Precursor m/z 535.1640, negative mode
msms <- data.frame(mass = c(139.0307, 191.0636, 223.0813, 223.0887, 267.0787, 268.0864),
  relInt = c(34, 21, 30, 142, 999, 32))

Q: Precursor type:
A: [2M-H]-
Q: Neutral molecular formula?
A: C12H13FN2O4
Q: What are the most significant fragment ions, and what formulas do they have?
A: 267.0787 C12H12FN2O4-, 223.0887 C11H12FN2O2-
Q: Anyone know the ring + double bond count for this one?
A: 7
Q: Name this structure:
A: 1-(5-fluoropyridine-2-carbonyl)-3-methoxypyrrolidine-3-carboxylic acid
Q: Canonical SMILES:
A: COC1(C(=O)O)CCN(C(=O)c2ccc(F)cn2)C1
Q: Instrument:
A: Bruker timsTOF Pro 2
Q: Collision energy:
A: 20/40/60 eV combined
